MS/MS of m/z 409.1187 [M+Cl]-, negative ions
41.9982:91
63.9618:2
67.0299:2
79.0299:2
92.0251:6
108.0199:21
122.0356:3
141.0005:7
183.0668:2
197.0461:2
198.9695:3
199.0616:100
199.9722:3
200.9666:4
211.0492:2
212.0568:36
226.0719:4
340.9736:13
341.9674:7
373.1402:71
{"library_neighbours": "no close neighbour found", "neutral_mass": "374.1491", "formula": "C20H18N6O2", "fragments": "373.1402 C20H17N6O2-; 212.0568 C10H6N5O-; 122.0356 C5H4N3O-; 92.0251 C4H2N3-; 41.9982 CNO-", "class": "Anilides", "smiles": "Cc1ccc(C)c(NC(=O)Cn2cnc(-c3noc(-c4ccncc4)n3)c2)c1", "instrument": "Orbitrap ID-X, MSn scans merged into one pseudo-MS2", "collision_energy": "NCE 15/20/40/60 merged"}
